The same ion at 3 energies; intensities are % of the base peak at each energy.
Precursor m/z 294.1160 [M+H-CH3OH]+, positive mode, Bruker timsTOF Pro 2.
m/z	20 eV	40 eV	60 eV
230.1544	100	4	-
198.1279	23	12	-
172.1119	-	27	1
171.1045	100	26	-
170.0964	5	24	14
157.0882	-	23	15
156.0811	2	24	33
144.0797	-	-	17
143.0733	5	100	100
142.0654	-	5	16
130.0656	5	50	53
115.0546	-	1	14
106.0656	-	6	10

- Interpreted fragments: 172.1119 C12H14N+, 171.1045 C12H13N+, 170.0964 C12H12N+, 157.0882 C11H11N+, 156.0811 C11H10N+, 143.0733 C10H9N+, 142.0654 C10H8N+, 130.0656 C9H8N+
- Molecular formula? C16H23NO4S
- Inferred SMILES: c1cccc2c1C1(CCCC1)CN2S(=O)(=O)CC(OC)OC
